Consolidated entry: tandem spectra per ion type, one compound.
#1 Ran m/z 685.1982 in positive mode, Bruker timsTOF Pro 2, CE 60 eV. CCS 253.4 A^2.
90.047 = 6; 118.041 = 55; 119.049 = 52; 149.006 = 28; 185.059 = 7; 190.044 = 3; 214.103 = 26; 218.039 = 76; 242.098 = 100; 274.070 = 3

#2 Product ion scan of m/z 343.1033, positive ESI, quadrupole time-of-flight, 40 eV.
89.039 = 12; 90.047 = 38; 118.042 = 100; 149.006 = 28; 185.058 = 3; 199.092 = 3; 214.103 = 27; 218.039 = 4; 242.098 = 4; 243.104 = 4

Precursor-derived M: 342.0955 from 685.1982 as [2M+H]+, 342.0960 from 343.1033 as [M+H]+.
formula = C17H15FN4OS
fragments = from the [2M+H]+ precursor, 242.098 C15H13FNO+; 214.103 C14H13FN+; 149.006 C8H5OS+; 119.049 C8H7O+
smiles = Cc1ccc(NC(=O)c2ccc(CSc3nnc[nH]3)cc2)c(F)c1
